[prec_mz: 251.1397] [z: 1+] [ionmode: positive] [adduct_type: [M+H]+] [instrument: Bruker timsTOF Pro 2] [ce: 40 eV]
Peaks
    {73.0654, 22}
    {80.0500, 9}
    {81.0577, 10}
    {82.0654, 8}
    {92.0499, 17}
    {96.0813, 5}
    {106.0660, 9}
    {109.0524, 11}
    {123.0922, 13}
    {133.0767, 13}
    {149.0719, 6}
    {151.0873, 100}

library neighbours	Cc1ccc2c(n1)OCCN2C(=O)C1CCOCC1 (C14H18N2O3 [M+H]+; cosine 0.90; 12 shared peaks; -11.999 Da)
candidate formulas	C13H18N2O3 (+2.7 ppm), C11H23O4P (-3.9 ppm), C7H19N6O2P (+6.8 ppm), C11H15FN6 (-7.2 ppm); 10 CHNOPSFCl formulas within 10 ppm
formula	C13H18N2O3
fragments	151.0873 C8H11N2O+, 133.0767 C8H9N2+, 123.0922 C7H11N2+, 92.0499 C6H6N+, 73.0654 C4H9O+
groups	amide, methoxy, pyridine
smiles	CCC(OC)C(=O)N1CCOc2ncc(C)cc21
